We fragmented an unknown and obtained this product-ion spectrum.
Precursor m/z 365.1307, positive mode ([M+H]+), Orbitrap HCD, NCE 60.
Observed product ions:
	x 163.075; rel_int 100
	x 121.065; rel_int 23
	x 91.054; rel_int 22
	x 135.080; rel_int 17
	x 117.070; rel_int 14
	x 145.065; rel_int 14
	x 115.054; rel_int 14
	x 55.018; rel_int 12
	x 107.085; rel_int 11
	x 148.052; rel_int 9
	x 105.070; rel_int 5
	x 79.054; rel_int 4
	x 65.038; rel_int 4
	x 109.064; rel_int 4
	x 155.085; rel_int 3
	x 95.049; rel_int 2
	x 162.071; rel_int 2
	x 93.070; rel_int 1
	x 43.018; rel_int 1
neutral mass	364.1235
precursor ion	C18H19F2N2O4+
fragments	163.075 C10H11O2+, 145.065 C10H9O+, 135.080 C9H11O+, 121.065 C8H9O+, 117.070 C9H9+, 115.054 C9H7+, 107.085 C8H11+, 91.054 C7H7+
diagnostic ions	91.054 = benzyl/tropylium
formula	C18H18F2N2O4
rdbe	10
class	Benzene and substituted derivatives / Phenylacetamides
groups	amide, phenol, alcohol, benzene ring, aryl fluoride
smiles	CCc1c(C(=O)NNC(=O)C(O)c2cc(F)cc(F)c2)ccc(O)c1C
